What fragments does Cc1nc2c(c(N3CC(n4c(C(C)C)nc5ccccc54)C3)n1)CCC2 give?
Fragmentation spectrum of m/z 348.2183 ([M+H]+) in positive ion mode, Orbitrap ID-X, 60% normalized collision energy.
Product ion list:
91.0538 6
94.0648 16
121.0758 76
133.0758 17
147.0916 3
150.1027 4
157.0773 4
162.1025 100
171.0917 3
173.1075 11
184.0997 3
188.1183 13
190.1339 4
199.1231 7
348.2196 5
